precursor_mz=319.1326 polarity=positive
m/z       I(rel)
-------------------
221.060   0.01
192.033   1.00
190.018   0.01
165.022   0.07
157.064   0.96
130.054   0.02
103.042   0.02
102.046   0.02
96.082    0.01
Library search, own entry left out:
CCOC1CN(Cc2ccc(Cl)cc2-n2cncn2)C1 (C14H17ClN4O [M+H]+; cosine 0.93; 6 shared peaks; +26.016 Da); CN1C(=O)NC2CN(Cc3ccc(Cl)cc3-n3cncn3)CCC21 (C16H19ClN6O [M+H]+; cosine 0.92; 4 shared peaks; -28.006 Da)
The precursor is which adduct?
[M+H]+
Calc. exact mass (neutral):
318.1247
Anyone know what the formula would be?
C16H19ClN4O
Which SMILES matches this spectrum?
Clc1ccc(CN2CC(C3CCOC3)C2)c(-n2cncn2)c1
What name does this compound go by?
1-(5-chloro-2-{[3-(oxolan-3-yl)azetidin-1-yl]methyl}phenyl)-1H-1,2,4-triazole
Instrument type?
Bruker timsTOF Pro 2
CE:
40 eV
CCS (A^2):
175.8
